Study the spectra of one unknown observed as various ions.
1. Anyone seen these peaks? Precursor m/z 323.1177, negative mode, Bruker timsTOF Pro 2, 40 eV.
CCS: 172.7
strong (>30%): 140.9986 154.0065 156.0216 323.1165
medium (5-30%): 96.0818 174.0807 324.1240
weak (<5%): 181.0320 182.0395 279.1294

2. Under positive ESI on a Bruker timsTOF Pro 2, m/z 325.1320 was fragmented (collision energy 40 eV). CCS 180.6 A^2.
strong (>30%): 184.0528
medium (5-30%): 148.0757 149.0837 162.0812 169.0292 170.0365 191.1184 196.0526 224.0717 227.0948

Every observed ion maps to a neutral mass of 324.1250 from 323.1177 as [M-H]-, 324.1247 from 325.1320 as [M+H]+.
Q: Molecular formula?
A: C16H21ClN2O3
Q: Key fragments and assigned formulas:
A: from the [M+H]+ precursor, 227.0948 C11H16ClN2O+, 196.0526 C10H11ClNO+, 191.1184 C11H15N2O+, 184.0528 C9H11ClNO+, 148.0757 C9H10NO+
Q: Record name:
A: rac-(1R,2R)-2-{[4-(2-chloro-5-methoxyphenyl)piperazin-1-yl]methyl}cyclopropane-1-carboxylic acid
Q: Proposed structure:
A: COc1ccc(Cl)c(N2CCN(CC3CC3C(=O)O)CC2)c1
